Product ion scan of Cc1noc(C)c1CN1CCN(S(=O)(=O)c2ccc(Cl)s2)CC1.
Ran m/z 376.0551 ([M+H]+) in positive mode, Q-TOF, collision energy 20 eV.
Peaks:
68.0495 | 6 <C4H6N+>; 110.0604 | 100 <C6H8NO+>; 267.0014 | 8 <C8H12ClN2O2S2+>; 376.0552 | 7 <C14H19ClN3O3S2+>
CCS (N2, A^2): 182.6
